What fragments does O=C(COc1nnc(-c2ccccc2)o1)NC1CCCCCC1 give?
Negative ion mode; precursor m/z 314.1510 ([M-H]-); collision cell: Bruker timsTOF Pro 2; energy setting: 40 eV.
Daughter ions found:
194.107 999
102.036 665
120.046 493
97.005 244
167.118 100
216.139 26
161.034 24
168.103 22
Collision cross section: 184.3
